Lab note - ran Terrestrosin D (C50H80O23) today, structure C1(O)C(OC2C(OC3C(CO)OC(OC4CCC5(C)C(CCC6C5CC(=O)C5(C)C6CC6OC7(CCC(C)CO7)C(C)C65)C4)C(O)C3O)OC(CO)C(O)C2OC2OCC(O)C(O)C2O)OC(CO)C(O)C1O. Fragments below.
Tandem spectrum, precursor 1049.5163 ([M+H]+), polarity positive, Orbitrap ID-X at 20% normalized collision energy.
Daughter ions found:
masses = [73.0280, 85.0280, 91.0385, 97.0280, 115.0386, 127.0386, 145.0491, 163.0598, 295.1024, 325.1126, 431.3156, 593.3663]
heights = [24, 30, 22, 18, 43, 30, 64, 100, 83, 51, 80, 16]
